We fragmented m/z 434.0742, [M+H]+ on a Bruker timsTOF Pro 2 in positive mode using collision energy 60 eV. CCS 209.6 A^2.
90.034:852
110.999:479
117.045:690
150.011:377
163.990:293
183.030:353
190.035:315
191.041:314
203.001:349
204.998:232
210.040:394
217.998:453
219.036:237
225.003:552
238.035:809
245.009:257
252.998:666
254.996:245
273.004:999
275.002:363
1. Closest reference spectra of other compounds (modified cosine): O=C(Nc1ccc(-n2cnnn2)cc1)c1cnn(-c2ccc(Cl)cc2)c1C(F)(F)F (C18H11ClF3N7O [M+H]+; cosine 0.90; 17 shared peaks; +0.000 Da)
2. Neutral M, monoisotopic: 433.0666
3. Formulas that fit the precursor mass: C18H11ClF3N7O (+0.8 ppm), C9H17Cl2F4N7O4 (+3.2 ppm), C11H20ClF4N3O6S (-6.5 ppm), C16H18F6NO2PS (-7.1 ppm), C20H16FNO7S (+8.7 ppm); 289 CHNOPSFCl formulas within 10 ppm
4. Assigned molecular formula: C18H11ClF3N7O
5. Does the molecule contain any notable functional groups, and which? amide, benzene ring, pyrazole, trifluoromethyl, aryl chloride
6. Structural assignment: O=C(Nc1cccc(-n2cnnn2)c1)c1cnn(-c2ccc(Cl)cc2)c1C(F)(F)F
